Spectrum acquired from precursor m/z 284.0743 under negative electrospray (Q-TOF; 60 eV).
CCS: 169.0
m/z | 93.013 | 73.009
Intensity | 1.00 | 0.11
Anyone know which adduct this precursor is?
[M-H]-
What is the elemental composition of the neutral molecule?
C13H13F2NO4
Enter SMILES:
c1(C(=O)N2CCOC(CC(=O)O)C2)cc(F)ccc1F
